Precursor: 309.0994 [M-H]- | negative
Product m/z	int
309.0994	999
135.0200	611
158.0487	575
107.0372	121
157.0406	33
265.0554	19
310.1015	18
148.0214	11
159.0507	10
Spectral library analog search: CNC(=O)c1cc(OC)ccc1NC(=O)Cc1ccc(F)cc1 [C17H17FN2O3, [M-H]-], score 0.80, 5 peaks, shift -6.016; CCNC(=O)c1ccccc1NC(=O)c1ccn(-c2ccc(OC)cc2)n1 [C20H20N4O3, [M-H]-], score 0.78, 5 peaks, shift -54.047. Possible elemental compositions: C16H14N4O3 (+0.3 ppm), C10H20Cl2N6O (-2.9 ppm), C16H17ClF2N2 (+5.9 ppm); 46 CHNOPSFCl formulas within 10 ppm. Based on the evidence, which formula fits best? C16H14N4O3. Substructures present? amide, methoxy, benzene ring, pyridine, pyrazole. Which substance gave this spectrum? N-(4-hydroxypyridin-3-yl)-1-(4-methoxyphenyl)-1H-pyrazole-3-carboxamide. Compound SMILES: n1(-c2ccc(OC)cc2)ccc(C(=O)Nc2cnccc2O)n1. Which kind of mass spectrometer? Bruker timsTOF Pro 2. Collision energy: stepped 20/40/60 eV. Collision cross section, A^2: 238.8.
